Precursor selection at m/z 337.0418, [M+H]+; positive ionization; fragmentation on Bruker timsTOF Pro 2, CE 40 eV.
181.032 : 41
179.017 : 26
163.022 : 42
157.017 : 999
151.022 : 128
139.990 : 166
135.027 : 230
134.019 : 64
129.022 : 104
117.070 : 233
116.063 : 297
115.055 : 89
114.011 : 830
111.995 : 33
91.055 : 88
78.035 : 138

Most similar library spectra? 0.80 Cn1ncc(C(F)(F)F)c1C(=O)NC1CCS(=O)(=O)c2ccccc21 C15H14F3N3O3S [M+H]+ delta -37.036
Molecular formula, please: C15H13ClN2O3S
Output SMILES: O=C(NC1CCS(=O)(=O)c2ccccc21)c1ccncc1Cl
